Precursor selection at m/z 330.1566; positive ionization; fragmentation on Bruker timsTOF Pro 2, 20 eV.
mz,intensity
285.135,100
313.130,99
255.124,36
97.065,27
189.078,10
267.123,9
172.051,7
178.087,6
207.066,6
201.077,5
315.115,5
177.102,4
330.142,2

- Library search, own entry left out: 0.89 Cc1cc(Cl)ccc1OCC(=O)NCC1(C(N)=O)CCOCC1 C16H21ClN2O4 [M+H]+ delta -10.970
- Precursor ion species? [M+H]+
- Possible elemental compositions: C16H19N5O3 (+1.6 ppm), C15H24ClN3O3 (-3.9 ppm), C11H25F2N5S2 (-8.0 ppm), C10H24ClN5O5 (+8.3 ppm); 40 CHNOPSFCl formulas within 10 ppm
- Elemental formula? C16H19N5O3
- Connectivity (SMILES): c1ccc(-n2ncc(C(=O)NCC3(C(N)=O)CCOCC3)n2)cc1
- Compound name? N-[(4-carbamoyloxan-4-yl)methyl]-2-phenyl-2H-1,2,3-triazole-4-carboxamide
